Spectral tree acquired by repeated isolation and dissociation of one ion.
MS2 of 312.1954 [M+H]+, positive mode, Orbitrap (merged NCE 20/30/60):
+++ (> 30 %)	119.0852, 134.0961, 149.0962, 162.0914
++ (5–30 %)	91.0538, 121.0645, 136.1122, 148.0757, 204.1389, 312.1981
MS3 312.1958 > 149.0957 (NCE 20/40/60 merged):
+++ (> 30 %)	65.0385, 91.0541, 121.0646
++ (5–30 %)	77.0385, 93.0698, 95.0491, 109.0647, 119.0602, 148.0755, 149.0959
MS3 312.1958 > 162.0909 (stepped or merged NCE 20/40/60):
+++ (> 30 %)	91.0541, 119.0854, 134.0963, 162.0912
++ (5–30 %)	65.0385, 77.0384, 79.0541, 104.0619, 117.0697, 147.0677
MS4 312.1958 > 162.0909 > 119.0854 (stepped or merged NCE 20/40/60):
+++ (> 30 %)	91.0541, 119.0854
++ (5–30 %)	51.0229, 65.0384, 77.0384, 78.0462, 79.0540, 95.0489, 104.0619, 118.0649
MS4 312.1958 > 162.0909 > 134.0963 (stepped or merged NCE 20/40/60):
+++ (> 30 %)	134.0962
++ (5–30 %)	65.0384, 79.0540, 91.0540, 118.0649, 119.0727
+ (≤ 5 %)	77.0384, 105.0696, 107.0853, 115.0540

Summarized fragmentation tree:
C20H26NO2+ -(C10H13NO)-> C10H13O+
C20H26NO2+ -(C10H14O)-> C10H12NO+ -(CHNO)-> C9H11+
C20H26NO2+ -(C10H14O)-> C10H12NO+ -(CO)-> C9H12N+
- What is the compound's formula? C20H25NO2
- Identify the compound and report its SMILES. CCC(Oc1cccc(C)c1)C(=O)Nc1c(C)cc(C)cc1C
